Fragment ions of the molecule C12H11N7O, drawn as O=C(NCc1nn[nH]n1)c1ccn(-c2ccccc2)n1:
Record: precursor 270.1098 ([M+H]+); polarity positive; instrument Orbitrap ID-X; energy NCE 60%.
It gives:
Ion m/z  Int.
89.0384  103
91.0540  262
95.0490  77
96.0554  59
104.0493  22
115.0541  28
116.0493  649
117.0572  27
128.0619  26
129.0697  80
134.0599  171
142.0525  287
143.0603  76
170.0713  45
171.0554  173
189.0659  999
